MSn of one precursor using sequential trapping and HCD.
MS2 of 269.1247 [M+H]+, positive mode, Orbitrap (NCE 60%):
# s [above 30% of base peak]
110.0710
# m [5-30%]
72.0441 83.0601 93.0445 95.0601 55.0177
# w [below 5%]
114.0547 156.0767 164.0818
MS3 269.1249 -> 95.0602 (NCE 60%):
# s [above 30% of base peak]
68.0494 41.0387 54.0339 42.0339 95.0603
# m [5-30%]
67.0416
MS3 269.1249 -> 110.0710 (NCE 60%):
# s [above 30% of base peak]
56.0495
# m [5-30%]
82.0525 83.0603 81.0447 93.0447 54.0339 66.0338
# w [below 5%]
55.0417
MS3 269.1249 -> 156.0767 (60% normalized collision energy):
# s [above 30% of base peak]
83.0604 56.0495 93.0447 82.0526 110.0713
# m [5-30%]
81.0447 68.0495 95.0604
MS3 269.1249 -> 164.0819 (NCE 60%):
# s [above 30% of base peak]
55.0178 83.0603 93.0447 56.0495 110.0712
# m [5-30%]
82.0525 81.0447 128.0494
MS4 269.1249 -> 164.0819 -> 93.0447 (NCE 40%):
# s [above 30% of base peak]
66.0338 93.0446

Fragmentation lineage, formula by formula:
C11H17N4O4+ -(C6H10N2O4)-> C5H7N2+
C11H17N4O4+ -(C6H9NO4)-> C5H8N3+
C11H17N4O4+ -(C5H7NO2)-> C6H10N3O2+
C11H17N4O4+ -(C3H7NO3)-> C8H10N3O+ -(C3H5NO)-> C5H5N2+
Elemental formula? C11H16N4O4
Structure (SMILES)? CC(=O)NCCC(=O)NC(Cc1cnc[nH]1)C(=O)O
What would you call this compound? Acetylcarnosine
